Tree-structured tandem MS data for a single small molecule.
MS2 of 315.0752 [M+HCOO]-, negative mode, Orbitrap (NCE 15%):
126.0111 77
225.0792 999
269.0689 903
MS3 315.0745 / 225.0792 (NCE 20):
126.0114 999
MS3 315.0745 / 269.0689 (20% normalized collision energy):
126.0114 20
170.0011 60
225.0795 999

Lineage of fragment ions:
C13H16ClN2O5-, minus C2H2O4 gives C11H14ClN2O-
C13H16ClN2O5-, minus CH2O2 gives C12H14ClN2O3-
1. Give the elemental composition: C12H15ClN2O3
2. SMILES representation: CC(C)(C)NC(=O)Nc1ccc(Cl)c(C(=O)O)c1
3. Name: 5-[(tert-butylcarbamoyl)amino]-2-chlorobenzoic acid
